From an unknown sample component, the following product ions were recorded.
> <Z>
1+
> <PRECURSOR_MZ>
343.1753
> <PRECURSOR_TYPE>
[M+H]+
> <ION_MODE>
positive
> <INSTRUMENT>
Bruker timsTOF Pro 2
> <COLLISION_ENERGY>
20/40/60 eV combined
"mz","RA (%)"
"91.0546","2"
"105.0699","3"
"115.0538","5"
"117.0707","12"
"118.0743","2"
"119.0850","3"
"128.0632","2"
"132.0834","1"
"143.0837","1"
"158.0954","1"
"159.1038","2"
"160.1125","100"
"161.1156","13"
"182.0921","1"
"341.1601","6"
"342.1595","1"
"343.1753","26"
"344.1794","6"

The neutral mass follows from [M+H]+ as 343.1753 - 1.0073 = 342.1680 Da.
Formula: C18H22N4O3, -3.4 ppm, RDBE 10 (one of 47 candidates at 10 ppm).
How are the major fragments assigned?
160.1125 C11H14N+, loss of C7H9N3O3
117.0707 C9H9+, loss of C9H14N4O3
115.0538 C9H7+, loss of C9H16N4O3
105.0699 C8H9+, loss of C10H14N4O3
The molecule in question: 7-[2-(1,2,3,4-tetrahydroisoquinolin-2-yl)propanoyl]-1,3,7-triazaspiro[4.4]nonane-2,4-dione (C18H22N4O3), SMILES CC(C(=O)N1CCC2(C1)NC(=O)NC2=O)N1CCc2ccccc2C1.
